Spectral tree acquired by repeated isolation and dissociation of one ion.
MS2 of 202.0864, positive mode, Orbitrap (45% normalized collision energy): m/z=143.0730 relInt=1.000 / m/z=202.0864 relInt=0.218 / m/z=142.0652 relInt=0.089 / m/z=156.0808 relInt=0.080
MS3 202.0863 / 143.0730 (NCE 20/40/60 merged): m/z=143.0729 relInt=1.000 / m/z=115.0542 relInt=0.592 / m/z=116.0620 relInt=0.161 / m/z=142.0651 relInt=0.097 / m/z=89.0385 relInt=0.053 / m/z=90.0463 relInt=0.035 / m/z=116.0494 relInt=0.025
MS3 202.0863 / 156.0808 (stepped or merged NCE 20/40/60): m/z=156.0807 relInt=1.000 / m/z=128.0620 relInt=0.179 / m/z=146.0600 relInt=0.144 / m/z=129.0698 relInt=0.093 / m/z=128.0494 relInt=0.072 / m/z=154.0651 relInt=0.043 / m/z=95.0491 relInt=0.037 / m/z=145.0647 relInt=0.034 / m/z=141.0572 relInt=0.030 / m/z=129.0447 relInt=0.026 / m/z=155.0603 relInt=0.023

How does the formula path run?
C12H12NO2+, minus C2H3O2 gives C10H9N+
C12H12NO2+, minus CH2O2 gives C11H10N+
Question: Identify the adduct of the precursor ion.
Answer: [M+H]+
Question: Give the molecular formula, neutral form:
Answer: C12H11NO2
Question: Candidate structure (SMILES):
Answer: O=C(O)CCc1cncc2ccccc12
